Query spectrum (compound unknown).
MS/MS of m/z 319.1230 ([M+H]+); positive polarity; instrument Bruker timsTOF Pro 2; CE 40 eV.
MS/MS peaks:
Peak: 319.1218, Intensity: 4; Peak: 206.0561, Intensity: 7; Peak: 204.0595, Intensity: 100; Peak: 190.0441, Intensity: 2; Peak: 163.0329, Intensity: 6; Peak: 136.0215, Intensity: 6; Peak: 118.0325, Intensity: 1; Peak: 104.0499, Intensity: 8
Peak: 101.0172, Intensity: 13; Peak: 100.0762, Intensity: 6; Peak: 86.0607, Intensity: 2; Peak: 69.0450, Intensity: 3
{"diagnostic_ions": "100.0762 = methylene-morpholinium", "formula": "C15H18N4O2S", "groups": "amide, aniline nitrogen, benzene ring, morpholine", "smiles": "CN(CC(=O)N1CCOCC1)c1nc(-c2ccccc2)ns1"}
